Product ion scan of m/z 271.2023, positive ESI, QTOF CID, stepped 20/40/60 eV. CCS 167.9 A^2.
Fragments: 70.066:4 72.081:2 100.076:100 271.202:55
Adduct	[M+H]+
Formula	C14H26N2O3
Precursor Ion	C14H27N2O3+
Smiles	CCCC1(CO)CCN(C(=O)CN2CCOCC2)C1
